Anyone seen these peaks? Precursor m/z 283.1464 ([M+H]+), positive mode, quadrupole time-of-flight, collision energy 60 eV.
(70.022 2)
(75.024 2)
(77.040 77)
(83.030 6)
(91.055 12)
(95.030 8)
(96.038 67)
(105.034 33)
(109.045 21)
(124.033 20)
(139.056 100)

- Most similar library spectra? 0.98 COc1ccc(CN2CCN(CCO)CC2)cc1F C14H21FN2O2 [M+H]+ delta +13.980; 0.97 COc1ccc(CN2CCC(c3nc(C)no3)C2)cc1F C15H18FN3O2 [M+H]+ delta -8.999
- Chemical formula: C14H19FN2O3
- Which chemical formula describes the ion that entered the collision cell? C14H20FN2O3+
- Which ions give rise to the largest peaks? 139.056 C8H8FO+, 124.033 C7H5FO+, 109.045 C7H6F+, 96.038 C6H5F+, 95.030 C6H4F+
- Are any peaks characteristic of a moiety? 109.045 = fluorobenzyl
- Compound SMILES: COc1ccc(CN2CCOC(C)C2C(N)=O)cc1F
- Can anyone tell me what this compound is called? (2R,3S)-4-[(3-fluoro-4-methoxyphenyl)methyl]-2-methylmorpholine-3-carboxamide
